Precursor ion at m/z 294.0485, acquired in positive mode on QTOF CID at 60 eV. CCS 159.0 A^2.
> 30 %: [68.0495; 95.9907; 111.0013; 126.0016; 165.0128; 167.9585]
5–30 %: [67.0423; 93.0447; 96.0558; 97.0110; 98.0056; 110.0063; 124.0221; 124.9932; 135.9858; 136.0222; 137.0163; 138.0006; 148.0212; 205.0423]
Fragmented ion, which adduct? [M+H]+
Uncharged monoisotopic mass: 293.0405
What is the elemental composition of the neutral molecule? C11H11N5OS2
Q: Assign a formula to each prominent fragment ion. 137.0163 C6H5N2S+; 111.0013 C4H3N2S+; 96.0558 C4H6N3+
What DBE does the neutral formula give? 9
Please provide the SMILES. Cn1c(SCCc2c[nH]nn2)nc2ccsc2c1=O
